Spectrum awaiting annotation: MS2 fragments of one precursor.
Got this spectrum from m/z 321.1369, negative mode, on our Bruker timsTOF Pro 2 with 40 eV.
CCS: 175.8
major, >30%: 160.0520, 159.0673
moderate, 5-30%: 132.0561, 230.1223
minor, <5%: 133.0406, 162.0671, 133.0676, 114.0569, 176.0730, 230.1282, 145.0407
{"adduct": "[M-H]-", "formula": "C18H18N4O2", "rdbe": "12", "groups": "amide, benzene ring", "smiles": "Cc1ccccc1CNC(=O)COc1cccc(-n2cncn2)c1"}
